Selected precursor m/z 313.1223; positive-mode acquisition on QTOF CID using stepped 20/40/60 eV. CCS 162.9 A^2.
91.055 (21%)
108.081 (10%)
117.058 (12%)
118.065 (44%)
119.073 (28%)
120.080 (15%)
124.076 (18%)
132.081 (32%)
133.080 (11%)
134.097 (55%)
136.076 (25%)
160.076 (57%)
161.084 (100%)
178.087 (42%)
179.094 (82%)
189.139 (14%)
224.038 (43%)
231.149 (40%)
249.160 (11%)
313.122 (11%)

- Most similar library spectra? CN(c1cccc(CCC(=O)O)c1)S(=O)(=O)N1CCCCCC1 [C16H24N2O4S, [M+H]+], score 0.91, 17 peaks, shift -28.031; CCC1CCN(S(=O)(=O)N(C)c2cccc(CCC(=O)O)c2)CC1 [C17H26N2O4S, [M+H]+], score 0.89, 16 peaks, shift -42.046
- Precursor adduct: [M+H]+
- Formula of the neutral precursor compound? C14H20N2O4S
- What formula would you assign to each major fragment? 179.094 C10H13NO2+; 161.084 C10H11NO+; 160.076 C10H10NO+; 134.097 C9H12N+; 118.065 C8H8N+
- Proper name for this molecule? 3-{3-[methyl(pyrrolidine-1-sulfonyl)amino]phenyl}propanoic acid
- Proposed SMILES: c1c(CCC(=O)O)cccc1N(C)S(=O)(=O)N1CCCC1
